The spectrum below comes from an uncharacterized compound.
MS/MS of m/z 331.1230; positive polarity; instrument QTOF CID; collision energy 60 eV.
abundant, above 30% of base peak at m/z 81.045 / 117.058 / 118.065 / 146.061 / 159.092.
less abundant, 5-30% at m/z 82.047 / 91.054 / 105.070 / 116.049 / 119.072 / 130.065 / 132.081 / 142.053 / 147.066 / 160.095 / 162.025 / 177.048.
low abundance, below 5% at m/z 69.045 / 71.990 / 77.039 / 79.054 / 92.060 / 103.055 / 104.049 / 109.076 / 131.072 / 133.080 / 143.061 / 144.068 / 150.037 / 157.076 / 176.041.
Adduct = [M+H]+
Formula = C16H18N4O2S
Smiles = Cc1cccc(-n2ccnc2S(=O)(=O)CCCc2cn[nH]c2)c1
